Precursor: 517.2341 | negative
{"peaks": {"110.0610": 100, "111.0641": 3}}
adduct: [2M-H]-
neutral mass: 259.1208
formula: C15H17NO3
precursor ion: C30H33N2O6-
fragments: 110.0610 C6H8NO-
smiles: O=C(O)Cc1ccc(CNC(=O)C2CC=CC2)cc1
instrument: Bruker timsTOF Pro 2
collision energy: 40 eV
ccs: 224.7
